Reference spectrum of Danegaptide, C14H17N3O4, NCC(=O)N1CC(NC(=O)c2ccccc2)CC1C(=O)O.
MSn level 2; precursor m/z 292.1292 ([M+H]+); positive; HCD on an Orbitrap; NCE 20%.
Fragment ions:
HIGH (above 30% of base peak) | 235.1076 [C12H15N2O3+]
MID (5-30%) | 105.0332 [C7H5O+], 292.1295 [C14H18N3O4+]
LOW (below 5%) | 68.0491 [C4H6N+], 114.0546 [C5H8NO2+], 122.0597 [C7H8NO+], 125.0706 [C6H9N2O+], 131.0812 [C5H11N2O2+]
